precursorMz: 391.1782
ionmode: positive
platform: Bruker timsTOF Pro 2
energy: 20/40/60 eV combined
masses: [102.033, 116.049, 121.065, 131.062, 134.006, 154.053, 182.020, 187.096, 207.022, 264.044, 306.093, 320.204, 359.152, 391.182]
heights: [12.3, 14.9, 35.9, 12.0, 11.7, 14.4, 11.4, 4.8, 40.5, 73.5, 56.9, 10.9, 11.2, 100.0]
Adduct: [M+H]+
Candidate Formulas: C19H26N4O3S (-4.2 ppm), C16H25ClF2N6O (-9.5 ppm), C15H27FN6OS2 (+9.6 ppm); 107 CHNOPSFCl formulas within 10 ppm
Formula: C19H26N4O3S
Groups: amide; tertiary amine; sulfonamide; benzene ring; pyridine; piperidine
Smiles: c1cc(S(N)(=O)=O)c2ccnc(C(=O)NCC(C)CN3CCCCC3)c2c1
